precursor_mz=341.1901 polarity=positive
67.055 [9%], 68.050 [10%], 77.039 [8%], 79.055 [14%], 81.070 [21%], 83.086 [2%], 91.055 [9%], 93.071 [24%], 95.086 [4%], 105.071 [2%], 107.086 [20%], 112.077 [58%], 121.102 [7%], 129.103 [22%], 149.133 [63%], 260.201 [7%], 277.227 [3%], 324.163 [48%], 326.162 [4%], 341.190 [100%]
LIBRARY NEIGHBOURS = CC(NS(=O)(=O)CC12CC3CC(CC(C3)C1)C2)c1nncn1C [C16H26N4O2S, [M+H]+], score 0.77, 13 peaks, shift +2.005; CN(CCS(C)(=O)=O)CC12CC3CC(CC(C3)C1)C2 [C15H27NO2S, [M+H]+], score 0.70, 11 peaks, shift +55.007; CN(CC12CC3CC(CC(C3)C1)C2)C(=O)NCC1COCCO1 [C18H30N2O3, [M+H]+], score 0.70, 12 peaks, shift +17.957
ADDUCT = [M+H]+
NEUTRAL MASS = 340.1821
CANDIDATE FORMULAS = C25H24O (+0.3 ppm), C17H28N2O3S (+2.2 ppm), C16H30ClFO4 (+3.4 ppm), C20H24F4 (+4.1 ppm), C15H27F3N2OS (+9.4 ppm); 41 CHNOPSFCl formulas within 10 ppm
FORMULA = C17H28N2O3S
FRAGMENTS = 324.163 C17H26NO3S+, 149.133 C11H17+, 129.103 C6H13N2O+, 112.077 C6H10NO+, 107.086 C8H11+, 93.071 C7H9+, 81.070 C6H9+, 79.055 C6H7+
SMILES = NC(=O)CC1CCN(S(=O)(=O)CC2C3CC4CC(C3)CC2C4)C1
INSTRUMENT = Bruker timsTOF Pro 2
COLLISION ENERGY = 20/40/60 eV combined
CCS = 181.8
